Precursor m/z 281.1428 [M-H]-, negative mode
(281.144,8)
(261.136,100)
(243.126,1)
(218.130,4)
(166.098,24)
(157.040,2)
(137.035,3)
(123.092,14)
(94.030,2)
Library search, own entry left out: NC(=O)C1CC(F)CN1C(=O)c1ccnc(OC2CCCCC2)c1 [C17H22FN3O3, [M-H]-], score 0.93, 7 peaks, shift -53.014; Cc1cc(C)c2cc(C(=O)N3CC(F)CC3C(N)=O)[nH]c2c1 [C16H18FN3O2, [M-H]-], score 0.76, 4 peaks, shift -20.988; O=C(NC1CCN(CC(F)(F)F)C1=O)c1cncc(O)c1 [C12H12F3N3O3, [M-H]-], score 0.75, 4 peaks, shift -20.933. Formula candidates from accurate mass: C10H20F2N4O3 (-1.0 ppm), C14H23N2O2P (+1.3 ppm), C13H19FN4O2 (+3.1 ppm), C13H27FOS2 (+4.8 ppm), C14H28Cl2O (-5.8 ppm); 18 CHNOPSFCl formulas within 10 ppm. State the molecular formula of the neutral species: C13H19FN4O2. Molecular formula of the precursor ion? C13H18FN4O2-. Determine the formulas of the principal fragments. 261.136 C13H17N4O2-; 166.098 C8H12N3O-; 123.092 C7H11N2-. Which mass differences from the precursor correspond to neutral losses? FH (hydrogen fluoride) to 261.136. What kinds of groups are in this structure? amide, pyrrolidine, pyrazole. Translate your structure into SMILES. CC(C)(C)n1cc(C(=O)N2CC(F)CC2C(N)=O)cn1. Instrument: Bruker timsTOF Pro 2. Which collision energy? 20 eV. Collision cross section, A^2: 166.8.
